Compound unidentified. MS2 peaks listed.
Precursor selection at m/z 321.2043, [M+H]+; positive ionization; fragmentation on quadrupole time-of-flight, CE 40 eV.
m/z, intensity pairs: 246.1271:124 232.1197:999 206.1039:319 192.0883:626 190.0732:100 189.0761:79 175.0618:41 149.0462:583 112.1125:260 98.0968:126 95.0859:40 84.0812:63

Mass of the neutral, [M+H]+ basis: 321.2043 - 1.0073 = 320.1970 Da
Mass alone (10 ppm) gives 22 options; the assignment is C15H24N6O2, error +3.0 ppm, RDBE 7.
Assigned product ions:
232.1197 C11H14N5O+, loss of C4H11NO
206.1039 C9H12N5O+, loss of C6H13NO
192.0883 C8H10N5O+, loss of C7H15NO
149.0462 C6H5N4O+, loss of C9H20N2O
112.1125 C7H14N+, loss of C8H11N5O2
Annotation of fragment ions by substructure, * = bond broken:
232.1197 *CCN(c1nc2c(cnn2C)c(=O)[nH]1)C(C)C*
149.0462 *c1nc2c(cnn2C)c(=O)[nH]1
Record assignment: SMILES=CC1CN(CC(C)(C)O)CCN1c1nc2c(cnn2C)c(=O)[nH]1; formula=C15H24N6O2
